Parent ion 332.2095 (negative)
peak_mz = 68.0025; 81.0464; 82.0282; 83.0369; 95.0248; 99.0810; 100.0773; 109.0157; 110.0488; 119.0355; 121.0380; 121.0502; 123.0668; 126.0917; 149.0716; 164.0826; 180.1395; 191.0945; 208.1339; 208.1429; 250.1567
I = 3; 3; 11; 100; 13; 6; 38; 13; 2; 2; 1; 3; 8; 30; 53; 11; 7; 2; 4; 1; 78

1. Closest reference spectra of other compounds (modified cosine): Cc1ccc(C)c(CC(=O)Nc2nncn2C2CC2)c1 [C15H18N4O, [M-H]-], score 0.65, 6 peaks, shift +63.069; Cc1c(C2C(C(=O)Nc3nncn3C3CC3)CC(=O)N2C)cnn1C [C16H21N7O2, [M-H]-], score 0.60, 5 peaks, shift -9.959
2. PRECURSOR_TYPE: [M-H]-
3. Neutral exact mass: 333.2165
4. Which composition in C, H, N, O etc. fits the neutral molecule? C17H27N5O2
5. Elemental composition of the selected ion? C17H26N5O2-
6. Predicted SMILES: CC(C)(C)C(=O)NC1CCC(C(=O)Nc2nncn2C2CC2)CC1
7. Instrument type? Bruker timsTOF Pro 2
8. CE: 60 eV
9. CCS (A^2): 194.9
